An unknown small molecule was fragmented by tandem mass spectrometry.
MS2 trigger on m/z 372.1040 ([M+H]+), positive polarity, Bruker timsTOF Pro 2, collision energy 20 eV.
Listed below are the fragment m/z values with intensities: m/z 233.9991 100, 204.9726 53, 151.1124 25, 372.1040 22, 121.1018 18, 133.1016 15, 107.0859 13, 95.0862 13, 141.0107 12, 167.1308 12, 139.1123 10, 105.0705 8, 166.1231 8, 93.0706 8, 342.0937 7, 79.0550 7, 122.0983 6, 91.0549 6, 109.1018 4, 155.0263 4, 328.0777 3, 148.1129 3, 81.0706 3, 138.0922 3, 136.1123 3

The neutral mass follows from [M+H]+ as 372.1040 - 1.0073 = 371.0967 Da.
Got 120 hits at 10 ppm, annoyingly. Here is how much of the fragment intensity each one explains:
C17H20Cl2FN3O -0.1 ppm, 100%
C11H17F3N5O4P -0.8 ppm, 100%
C12H19F2N3O6S +1.2 ppm, 100%
C17H22ClNO4S +2.5 ppm, 98%
Product-ion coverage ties C17H22ClNO4S with C17H20Cl2FN3O; formula assigned as C17H22ClNO4S (+2.5 ppm, RDBE 7).
Can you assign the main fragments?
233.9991 C8H9ClNO3S+, loss of C9H14O
204.9726 C7H6ClO3S+, loss of C10H17NO
167.1308 C10H17NO+, loss of C7H6ClO3S
151.1124 C10H15O+, loss of C7H8ClNO3S
141.0107 C7H6ClO+, loss of C10H17NO3S
133.1016 C10H13+, loss of C7H10ClNO4S
121.1018 C9H13+, loss of C8H10ClNO4S
107.0859 C8H11+, loss of C9H12ClNO4S
95.0862 C7H11+, loss of C10H12ClNO4S
Rough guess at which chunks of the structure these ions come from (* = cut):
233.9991 *CN(*)S(=O)(=O)c1cc(OC)ccc1Cl
204.9726 *S(=O)(=O)c1cc(OC)ccc1Cl
167.1308 *N1CC2(CCOCC2)C1C1CC1
151.1124 *CC1(C(*)C2CC2)CCOCC1
Confirmed: COc1ccc(Cl)c(S(=O)(=O)N2CC3(CCOCC3)C2C2CC2)c1 (C17H22ClNO4S).
